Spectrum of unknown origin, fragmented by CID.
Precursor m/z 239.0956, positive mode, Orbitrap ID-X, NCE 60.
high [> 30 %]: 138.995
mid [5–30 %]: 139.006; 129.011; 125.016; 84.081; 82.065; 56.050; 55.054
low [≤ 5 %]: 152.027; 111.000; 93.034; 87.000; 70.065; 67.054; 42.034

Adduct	[M+H]+
Formula	C12H15ClN2O
Smiles	O=C(NCC1CCNC1)c1cccc(Cl)c1
Name	3-Chloro-N-(pyrrolidin-3-ylmethyl)benzamide
